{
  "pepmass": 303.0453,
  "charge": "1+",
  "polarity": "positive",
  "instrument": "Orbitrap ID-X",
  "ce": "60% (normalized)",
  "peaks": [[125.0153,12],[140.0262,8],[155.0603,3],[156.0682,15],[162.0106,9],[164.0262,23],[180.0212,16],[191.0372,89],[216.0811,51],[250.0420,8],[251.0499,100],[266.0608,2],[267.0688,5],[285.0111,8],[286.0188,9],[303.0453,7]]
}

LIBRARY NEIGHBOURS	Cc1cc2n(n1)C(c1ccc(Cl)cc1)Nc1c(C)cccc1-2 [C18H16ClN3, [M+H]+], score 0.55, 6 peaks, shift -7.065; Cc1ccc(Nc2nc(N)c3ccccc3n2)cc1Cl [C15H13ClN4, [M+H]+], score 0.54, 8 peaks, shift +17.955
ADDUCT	[M+H]+
NEUTRAL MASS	302.0378
FORMULA	C16H12Cl2N2
PRECURSOR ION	C16H13Cl2N2+
FRAGMENTS	286.0188 C16H10Cl2N+, 251.0499 C16H10ClN+, 216.0811 C16H10N+, 191.0372 C10H8ClN2+, 164.0262 C9H7ClN+, 162.0106 C9H5ClN+, 156.0682 C10H8N2+, 125.0153 C7H6Cl+
GROUPS	benzene ring, pyridine, aryl chloride
SMILES	Nc1nc2cc(Cl)ccc2cc1Cc1ccc(Cl)cc1
